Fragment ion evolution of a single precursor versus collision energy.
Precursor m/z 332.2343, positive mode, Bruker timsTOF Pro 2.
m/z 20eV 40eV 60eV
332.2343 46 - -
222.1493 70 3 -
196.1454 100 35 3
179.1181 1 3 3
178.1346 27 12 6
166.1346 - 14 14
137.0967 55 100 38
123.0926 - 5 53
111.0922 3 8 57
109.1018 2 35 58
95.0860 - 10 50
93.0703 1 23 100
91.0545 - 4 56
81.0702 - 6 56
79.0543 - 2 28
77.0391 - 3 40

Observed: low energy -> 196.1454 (C10H18N3O+) base peak; high energy -> 93.0703 (C7H9+) base peak.
Adduct	[M+H]+
Fragments	222.1493 C13H20NO2+; 196.1454 C10H18N3O+; 178.1346 C10H16N3+; 166.1346 C9H16N3+; 137.0967 C9H13O+; 123.0926 C7H11N2+; 111.0922 C6H11N2+; 109.1018 C8H13+
Formula	C19H29N3O2
Name	2-(4-methylcyclohexylidene)-N-[(2R,3S)-2-(1,3,5-trimethyl-1H-pyrazol-4-yl)oxolan-3-yl]acetamide
Smiles	Cc1nn(C)c(C)c1C1OCCC1NC(=O)C=C1CCC(C)CC1
